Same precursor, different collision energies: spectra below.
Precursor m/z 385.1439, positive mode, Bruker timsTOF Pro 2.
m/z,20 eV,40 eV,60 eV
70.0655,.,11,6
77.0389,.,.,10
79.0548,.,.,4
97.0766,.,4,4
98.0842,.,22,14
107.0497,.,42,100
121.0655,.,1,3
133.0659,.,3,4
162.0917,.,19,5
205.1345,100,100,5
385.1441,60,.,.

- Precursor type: [M+H]+
- What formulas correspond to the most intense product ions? 162.0917 C10H12NO+; 107.0497 C7H7O+; 98.0842 C5H10N2+; 70.0655 C4H8N+
- What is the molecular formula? C20H21ClN4O2
- Molecular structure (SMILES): Oc1cccc(CN2CCN(Cc3nnc(-c4ccccc4Cl)o3)CC2)c1
